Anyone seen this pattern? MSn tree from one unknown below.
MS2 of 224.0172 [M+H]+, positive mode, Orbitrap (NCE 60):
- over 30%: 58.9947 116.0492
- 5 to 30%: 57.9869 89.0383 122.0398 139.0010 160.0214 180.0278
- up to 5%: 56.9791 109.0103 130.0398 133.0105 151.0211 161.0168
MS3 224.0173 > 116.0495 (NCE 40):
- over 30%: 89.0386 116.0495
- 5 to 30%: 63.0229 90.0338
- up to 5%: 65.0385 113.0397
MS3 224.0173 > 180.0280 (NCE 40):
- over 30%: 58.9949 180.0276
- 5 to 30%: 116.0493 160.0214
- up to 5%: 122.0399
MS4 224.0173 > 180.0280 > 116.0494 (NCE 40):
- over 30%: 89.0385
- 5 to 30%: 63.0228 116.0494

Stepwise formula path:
C10H7FNO2S+ -(CO2)-> C9H7FNS+
Question: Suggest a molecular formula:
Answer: C10H6FNO2S
Question: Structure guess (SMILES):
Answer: O=C(O)c1cnc(-c2ccccc2F)s1
Question: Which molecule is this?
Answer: 2-(2-fluorophenyl)-1,3-thiazole-5-carboxylic acid
